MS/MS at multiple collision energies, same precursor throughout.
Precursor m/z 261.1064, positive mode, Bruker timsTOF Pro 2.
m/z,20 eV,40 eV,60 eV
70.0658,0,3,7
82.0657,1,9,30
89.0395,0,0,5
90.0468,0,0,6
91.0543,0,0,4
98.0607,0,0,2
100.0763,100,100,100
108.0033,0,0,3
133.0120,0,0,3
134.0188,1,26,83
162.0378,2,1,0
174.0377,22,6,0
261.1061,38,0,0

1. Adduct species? [M+H]+
2. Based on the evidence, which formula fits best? C14H16N2OS
3. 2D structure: OC1CCN(Cc2nc(-c3ccccc3)cs2)C1
